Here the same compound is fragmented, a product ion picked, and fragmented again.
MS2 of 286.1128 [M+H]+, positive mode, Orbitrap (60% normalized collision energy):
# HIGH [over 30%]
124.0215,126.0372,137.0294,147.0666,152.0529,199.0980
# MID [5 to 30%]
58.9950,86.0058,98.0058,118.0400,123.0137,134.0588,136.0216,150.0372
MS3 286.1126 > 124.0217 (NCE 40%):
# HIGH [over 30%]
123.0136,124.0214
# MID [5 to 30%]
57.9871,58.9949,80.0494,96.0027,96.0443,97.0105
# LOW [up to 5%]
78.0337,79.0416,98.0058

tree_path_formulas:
C14H16N5S+ -(C8H10N4)-> C6H6NS+
Empirical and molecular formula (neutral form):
C14H15N5S
Give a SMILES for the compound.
c1csc(C2CCN(c3ncnc4[nH]ccc34)CC2)n1
